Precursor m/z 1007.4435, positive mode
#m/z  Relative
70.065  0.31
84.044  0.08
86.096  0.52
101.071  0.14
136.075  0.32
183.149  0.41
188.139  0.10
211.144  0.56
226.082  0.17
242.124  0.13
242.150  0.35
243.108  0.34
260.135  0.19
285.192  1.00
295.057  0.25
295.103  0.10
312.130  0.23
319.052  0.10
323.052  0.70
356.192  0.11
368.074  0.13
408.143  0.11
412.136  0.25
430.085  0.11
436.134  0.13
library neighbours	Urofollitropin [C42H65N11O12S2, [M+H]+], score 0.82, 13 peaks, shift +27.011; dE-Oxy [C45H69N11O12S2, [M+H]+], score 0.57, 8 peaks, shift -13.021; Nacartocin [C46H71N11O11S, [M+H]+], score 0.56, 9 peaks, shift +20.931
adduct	[M+H]+
formula	C43H66N12O12S2
precursor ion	C43H67N12O12S2+
diagnostic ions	136.075 = tyrosine immonium; 86.096 = leucine/isoleucine immonium; 70.065 = pyrrolinium (proline/pyrrolidine immonium)
class	Organic acids and derivatives > Carboxylic acids and derivatives > Amino acids, peptides, and analogues
np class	Amino acids and Peptides; Oligopeptides
smiles	CCC(C)C1NC(=O)C(Cc2ccc(O)cc2)NC(=O)C(N)CSSCC(C(=O)N2CCCC2C(=O)NC(CC(C)C)C(=O)NCC(N)=O)NC(=O)C(CC(N)=O)NC(=O)C(CCC(N)=O)NC1=O
name	oxystin
reported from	Oxystelma esculentum
instrument	Orbitrap ID-X
collision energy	NCE 30
